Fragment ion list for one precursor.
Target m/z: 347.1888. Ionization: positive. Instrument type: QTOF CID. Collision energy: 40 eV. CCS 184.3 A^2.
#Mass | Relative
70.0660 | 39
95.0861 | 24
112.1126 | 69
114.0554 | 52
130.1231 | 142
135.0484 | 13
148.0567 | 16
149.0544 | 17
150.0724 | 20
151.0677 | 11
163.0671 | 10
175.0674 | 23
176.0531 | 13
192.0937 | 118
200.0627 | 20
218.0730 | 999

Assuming [M+H]+, what neutral mass results? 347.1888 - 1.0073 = 346.1815 Da.
42 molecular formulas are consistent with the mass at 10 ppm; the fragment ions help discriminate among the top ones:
C19H27N2O2P +1.5 ppm, 95%
C18H23FN4O2 +2.9 ppm, 99%
C13H26N6O3S +8.1 ppm, 99%
Fragments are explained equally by C18H23FN4O2 and C13H26N6O3S; identified formula C18H23FN4O2 (+2.9 ppm, RDBE 9).
Identify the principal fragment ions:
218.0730 C11H9FN3O+, loss of C7H15NO
192.0937 C10H11FN3+, loss of C8H13NO2
130.1231 C7H16NO+, loss of C11H8FN3O
114.0554 C5H8NO2+, loss of C13H16FN3
112.1126 C7H14N+, loss of C11H10FN3O2
Substructure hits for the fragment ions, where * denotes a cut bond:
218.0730 *C(=O)Nc1cc(-c2ccc(F)cc2)n(C)n1
192.0937 *Nc1cc(-c2ccc(F)cc2)n(C)n1
130.1231 *N1CCCC1CC(C)O
112.1126 *C(C)CC1CCCN1*
Best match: CC(O)CC1CCCN1C(=O)Nc1cc(-c2ccc(F)cc2)n(C)n1 [C18H23FN4O2]
